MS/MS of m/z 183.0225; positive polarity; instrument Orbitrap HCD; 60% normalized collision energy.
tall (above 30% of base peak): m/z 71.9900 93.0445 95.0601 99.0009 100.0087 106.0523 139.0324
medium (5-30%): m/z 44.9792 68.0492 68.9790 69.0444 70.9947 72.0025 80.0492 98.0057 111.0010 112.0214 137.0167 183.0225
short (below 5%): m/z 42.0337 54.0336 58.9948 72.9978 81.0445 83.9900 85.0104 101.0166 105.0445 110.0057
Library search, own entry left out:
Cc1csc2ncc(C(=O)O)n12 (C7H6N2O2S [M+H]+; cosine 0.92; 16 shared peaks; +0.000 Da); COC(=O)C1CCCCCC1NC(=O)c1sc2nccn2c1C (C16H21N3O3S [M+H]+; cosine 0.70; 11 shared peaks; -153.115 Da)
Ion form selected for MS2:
[M+H]+
Monoisotopic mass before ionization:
182.0150
Formulas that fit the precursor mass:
C7H6N2O2S (+1.2 ppm), C7H3F5 (-1.5 ppm), C6H8ClFO3 (+3.4 ppm), C5H8FO4P (+4.4 ppm)
Q: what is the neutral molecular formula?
C7H6N2O2S
Fragmentation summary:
139.0324 C6H7N2S+, 137.0167 C6H5N2S+
IHD?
6
Which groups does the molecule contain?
carboxylic acid, imidazole, thiazole
Putative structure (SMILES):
Cc1c(C(=O)O)sc2nccn12
Name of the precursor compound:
3-Methylimidazo[2,1-b]thiazole-2-carboxylic acid
